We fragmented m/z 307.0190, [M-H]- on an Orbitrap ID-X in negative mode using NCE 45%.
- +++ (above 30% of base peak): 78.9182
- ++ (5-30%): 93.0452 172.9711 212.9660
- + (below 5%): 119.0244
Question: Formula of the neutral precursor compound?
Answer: C12H13BrN4O
Question: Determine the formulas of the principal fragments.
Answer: 172.9711 C5H6BrN2-, 93.0452 C5H5N2-, 78.9182 Br-
Question: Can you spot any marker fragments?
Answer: 78.9182 = bromide
Question: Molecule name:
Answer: 2-(4-bromo-3,5-dimethyl-1H-pyrazol-1-yl)-N-(3-pyridinyl)acetamide
Question: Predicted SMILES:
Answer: Cc1nn(CC(=O)Nc2cccnc2)c(C)c1Br
